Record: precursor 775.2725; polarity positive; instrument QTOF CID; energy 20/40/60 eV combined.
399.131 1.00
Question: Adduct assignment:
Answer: [2M+Na]+
Question: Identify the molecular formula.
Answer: C17H20F4N2O3
